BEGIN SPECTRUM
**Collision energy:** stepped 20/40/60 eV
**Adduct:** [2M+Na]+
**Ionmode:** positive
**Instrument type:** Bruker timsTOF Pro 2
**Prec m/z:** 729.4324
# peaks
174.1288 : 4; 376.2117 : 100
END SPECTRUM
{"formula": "C20H27N5O", "groups": "amide, tertiary amine, benzene ring, piperidine", "smiles": "CN(C)c1cnc(C(=O)N(C)C2CCCN(Cc3ccccc3)C2)cn1"}
